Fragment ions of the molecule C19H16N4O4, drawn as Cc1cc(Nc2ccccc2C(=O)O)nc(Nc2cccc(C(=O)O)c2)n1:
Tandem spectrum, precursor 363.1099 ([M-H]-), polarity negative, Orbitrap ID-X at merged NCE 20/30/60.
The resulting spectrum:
mz: [363.109,345.098,319.119,275.129,199.098,117.045,106.040,81.045]
intensity: [331,65,384,767,344,999,31,30]
